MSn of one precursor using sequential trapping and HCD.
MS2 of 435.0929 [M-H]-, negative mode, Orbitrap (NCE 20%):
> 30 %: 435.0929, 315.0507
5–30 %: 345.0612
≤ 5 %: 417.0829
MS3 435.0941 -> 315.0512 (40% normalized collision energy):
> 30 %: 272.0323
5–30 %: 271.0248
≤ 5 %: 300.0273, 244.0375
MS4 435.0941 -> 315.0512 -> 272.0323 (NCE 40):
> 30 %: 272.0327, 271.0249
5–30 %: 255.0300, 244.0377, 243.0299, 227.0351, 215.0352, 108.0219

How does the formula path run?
C20H19O11- -(C4H8O4)-> C16H11O7- -(C2H3O)-> C14H8O6-
1. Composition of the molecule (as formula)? C20H20O11
2. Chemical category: Organoheterocyclic compounds / Benzopyrans
3. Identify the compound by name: 7-O-Methylmangiferin
4. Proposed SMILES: COc1cc2c(=O)c3c(O)c(C4OC(CO)C(O)C(O)C4O)c(O)cc3oc2cc1O
